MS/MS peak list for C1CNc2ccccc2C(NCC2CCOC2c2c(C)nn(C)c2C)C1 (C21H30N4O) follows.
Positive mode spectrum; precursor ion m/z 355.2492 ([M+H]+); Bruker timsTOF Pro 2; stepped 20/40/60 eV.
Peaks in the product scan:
strong (>30%): 146.098
medium (5-30%): 247.123 293.150
weak (<5%): 192.150
